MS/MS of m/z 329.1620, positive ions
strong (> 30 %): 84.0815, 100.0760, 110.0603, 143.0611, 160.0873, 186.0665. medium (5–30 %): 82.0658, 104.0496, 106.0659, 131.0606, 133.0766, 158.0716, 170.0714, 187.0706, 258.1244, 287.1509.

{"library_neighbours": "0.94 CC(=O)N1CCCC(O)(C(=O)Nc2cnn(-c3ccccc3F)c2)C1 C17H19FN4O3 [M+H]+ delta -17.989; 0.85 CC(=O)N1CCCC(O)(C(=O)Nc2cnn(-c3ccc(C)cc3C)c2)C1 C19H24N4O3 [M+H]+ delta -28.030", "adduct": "[M+H]+", "formula": "C17H20N4O3", "fragments": "287.1509 C15H19N4O2+, 186.0665 C10H8N3O+, 160.0873 C9H10N3+, 158.0716 C9H8N3+, 143.0611 C9H7N2+, 110.0603 C6H8NO+, 100.0760 C5H10NO+, 84.0815 C5H10N+", "neutral_losses": "C2H2O (ketene) to 287.1509", "diagnostic_ions": "84.0815 = tetrahydropyridinium (piperidine type)", "groups": "amide, alcohol, benzene ring, piperidine, pyrazole", "smiles": "CC(=O)N1CCCC(O)(C(=O)Nc2cnn(-c3ccccc3)c2)C1", "instrument": "Bruker timsTOF Pro 2", "collision_energy": "40 eV", "ccs": "182.1"}
